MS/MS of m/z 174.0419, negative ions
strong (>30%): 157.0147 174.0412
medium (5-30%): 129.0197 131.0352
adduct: [M-H]-
formula: C7H5N5O
neutral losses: H3N (ammonia) to 157.0147
class: Pyrrolopyrimidines
np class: Alkaloids > Pseudoalkaloids > pteridine alkaloids
smiles: C(#N)c1c[nH]c2[nH]c(N)nc(=O)c12
name: 2-AMINO-4-OXO-4,7-DIHYDRO-3H-PYRROLO[2,3-D]PYRIMIDINE-5-CARBONITRILE
reported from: Streptomyces qinglanensis, Escherichia coli
instrument: Orbitrap ID-X
collision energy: 30% (normalized)
